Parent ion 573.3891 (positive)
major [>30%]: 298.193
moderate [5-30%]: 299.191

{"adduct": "[2M+Na]+", "neutral_mass": "275.1998", "formula": "C16H25N3O", "precursor_ion": "C32H50N6NaO2+", "instrument": "Bruker timsTOF Pro 2", "collision_energy": "60 eV", "ccs": "251.2"}
